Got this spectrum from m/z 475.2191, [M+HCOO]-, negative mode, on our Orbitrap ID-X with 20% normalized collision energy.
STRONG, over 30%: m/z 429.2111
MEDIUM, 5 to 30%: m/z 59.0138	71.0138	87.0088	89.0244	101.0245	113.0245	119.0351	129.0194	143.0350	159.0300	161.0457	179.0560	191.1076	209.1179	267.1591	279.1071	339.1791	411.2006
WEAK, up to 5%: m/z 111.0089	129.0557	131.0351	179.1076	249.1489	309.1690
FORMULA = C21H34O9
SMILES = CC1=C2CC(O)(C(C)(C)O)C(OC3OC(CO)C(O)C(O)C3O)CC(C)C2CC1=O
REPORTED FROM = Gardenia jasminoides
